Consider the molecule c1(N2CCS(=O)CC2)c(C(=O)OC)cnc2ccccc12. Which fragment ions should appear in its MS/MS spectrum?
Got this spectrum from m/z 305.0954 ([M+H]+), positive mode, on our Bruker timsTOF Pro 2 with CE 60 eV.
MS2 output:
94.0295   32
115.0549   999
128.0502   196 C9H6N+
129.0553   152
140.0503   34 C10H6N+
142.0659   454 C10H8N+
152.0502   42 C11H6N+
154.0660   47 C11H8N+
155.0624   45
167.0627   67
168.0693   114
169.0768   221 C11H9N2+
170.0626   233
171.0593   47
179.0621   37
197.0719   331 C12H9N2O+
